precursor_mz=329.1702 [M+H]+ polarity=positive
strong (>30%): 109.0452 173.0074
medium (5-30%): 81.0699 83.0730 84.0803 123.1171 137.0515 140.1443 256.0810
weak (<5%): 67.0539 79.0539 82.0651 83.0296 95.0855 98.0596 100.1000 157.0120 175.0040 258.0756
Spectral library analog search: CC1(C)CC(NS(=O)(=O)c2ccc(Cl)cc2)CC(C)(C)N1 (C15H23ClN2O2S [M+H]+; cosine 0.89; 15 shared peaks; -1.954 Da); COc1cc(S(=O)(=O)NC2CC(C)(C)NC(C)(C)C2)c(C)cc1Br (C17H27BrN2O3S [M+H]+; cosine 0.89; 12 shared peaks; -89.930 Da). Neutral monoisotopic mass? 328.1621. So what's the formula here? C16H25FN2O2S. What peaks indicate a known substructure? 109.0452 = fluorobenzyl; 84.0803 = tetrahydropyridinium (piperidine type). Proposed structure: Cc1cc(S(=O)(=O)NC2CC(C)(C)NC(C)(C)C2)ccc1F. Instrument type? Bruker timsTOF Pro 2. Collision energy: 40 eV. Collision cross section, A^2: 177.6.
